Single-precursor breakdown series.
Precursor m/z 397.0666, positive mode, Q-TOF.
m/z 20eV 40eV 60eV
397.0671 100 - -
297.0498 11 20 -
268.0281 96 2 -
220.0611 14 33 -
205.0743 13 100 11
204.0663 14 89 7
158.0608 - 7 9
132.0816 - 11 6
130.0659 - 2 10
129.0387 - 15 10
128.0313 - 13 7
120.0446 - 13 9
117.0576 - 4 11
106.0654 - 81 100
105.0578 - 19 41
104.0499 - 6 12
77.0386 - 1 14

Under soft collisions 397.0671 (C17H15F2N2O5S+) leads; under hard collisions 106.0654 (C7H8N+) leads.
{"adduct": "[M+H]+", "fragments": "297.0498 C13H11F2N2O2S+, 268.0281 C11H10NO5S+, 128.0313 C6H4F2N+, 120.0446 C7H6NO+, 117.0576 C8H7N+, 106.0654 C7H8N+, 105.0578 C7H7N+, 104.0499 C7H6N+", "formula": "C17H14F2N2O5S", "smiles": "O=C(O)C1CC(=O)N(c2ccc(S(=O)(=O)Nc3c(F)cccc3F)cc2)C1"}
